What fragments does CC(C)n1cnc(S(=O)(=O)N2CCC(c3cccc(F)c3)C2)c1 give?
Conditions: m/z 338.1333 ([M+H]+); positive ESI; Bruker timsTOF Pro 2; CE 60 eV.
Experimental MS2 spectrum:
strong (>30%): 130.9921 109.0456
medium (5-30%): 147.0611 164.0876 134.0534 127.0551 149.0770 135.0610 87.0014 128.0620 146.0532 133.0454 67.0295 129.0708 115.0553
CCS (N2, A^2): 172.5
